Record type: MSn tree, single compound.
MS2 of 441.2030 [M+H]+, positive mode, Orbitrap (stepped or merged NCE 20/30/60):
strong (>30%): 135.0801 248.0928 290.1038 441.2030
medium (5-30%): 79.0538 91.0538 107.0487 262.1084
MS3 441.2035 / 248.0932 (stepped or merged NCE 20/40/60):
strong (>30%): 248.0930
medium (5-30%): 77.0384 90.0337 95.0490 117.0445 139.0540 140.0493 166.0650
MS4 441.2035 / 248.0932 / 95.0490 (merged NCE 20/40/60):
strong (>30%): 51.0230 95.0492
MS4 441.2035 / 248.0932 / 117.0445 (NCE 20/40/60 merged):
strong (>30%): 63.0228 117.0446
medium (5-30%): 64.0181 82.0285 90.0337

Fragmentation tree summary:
C25H25N6O2+, minus C11H15NO2 gives C14H10N5+
FORMULA	C25H24N6O2
SMILES	CCOc1cccc(CNC(=O)CCc2nnc3c4cc(-c5ccccc5)nn4ccn23)c1
